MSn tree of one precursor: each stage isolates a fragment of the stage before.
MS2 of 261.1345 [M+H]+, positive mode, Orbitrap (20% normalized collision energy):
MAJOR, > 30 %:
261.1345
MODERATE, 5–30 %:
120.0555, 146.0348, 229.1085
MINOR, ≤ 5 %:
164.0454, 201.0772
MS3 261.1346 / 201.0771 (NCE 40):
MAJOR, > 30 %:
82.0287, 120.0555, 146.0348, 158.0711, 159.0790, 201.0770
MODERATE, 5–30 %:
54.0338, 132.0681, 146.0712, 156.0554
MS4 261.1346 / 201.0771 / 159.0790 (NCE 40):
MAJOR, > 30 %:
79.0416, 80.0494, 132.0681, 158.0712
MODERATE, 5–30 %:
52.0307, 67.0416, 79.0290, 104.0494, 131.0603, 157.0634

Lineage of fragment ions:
C13H17N4O2+, minus C3H8O gives C10H9N4O+, minus CNO gives C9H9N3+
Q: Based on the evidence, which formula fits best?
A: C13H16N4O2
Q: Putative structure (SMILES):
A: COC1(CNC(=O)c2cnc3cccnn23)CCC1
